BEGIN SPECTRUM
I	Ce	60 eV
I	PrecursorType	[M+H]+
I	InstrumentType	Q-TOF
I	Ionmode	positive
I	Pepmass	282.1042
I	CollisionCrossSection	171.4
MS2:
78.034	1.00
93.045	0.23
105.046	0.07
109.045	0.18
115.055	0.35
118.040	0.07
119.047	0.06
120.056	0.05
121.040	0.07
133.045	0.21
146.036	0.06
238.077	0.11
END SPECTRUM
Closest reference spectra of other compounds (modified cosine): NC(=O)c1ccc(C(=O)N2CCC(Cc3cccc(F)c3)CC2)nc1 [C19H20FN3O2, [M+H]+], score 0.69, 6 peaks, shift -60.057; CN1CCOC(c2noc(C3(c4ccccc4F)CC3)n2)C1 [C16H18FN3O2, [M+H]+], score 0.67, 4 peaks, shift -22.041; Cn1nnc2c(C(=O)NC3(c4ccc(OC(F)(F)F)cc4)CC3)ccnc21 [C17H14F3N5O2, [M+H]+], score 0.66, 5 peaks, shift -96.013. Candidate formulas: C16H12FN3O (+1.7 ppm), C8H16F5N3S (-5.6 ppm), C19H11N3 (+5.8 ppm), C10H14F3N3O3 (-6.4 ppm), C10H17ClFN3O3 (+9.5 ppm); 24 CHNOPSFCl formulas within 10 ppm. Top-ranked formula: C16H12FN3O. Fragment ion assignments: 238.077 C14H9FN3+; 146.036 C7H4N3O+; 133.045 C9H6F+; 120.056 C6H6N3+; 118.040 C6H4N3+; 115.055 C9H7+; 109.045 C7H6F+. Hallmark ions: 109.045 = fluorobenzyl. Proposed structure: Cc1ccc(F)cc1C=Cc1nc2cnccc2c(=O)[nH]1.
